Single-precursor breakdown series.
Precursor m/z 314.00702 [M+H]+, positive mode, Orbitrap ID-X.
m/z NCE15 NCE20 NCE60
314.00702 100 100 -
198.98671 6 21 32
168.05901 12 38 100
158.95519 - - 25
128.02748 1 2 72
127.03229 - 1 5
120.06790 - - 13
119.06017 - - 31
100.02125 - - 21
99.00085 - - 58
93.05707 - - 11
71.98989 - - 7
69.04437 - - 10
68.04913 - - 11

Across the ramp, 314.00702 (C10H13BrN5S+) is the base peak at the low end and 168.05901 (C7H10N3S+) at the high end.
Which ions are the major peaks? 198.98671 C7H8BrN2+, 168.05901 C7H10N3S+, 158.95519 C4H4BrN2+, 128.02748 C4H6N3S+, 120.06790 C7H8N2+, 119.06017 C7H7N2+, 99.00085 C3H3N2S+, 93.05707 C6H7N+. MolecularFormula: C10H12BrN5S. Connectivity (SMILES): Cc1nnc(N2CC(Cn3cc(Br)cn3)C2)s1.
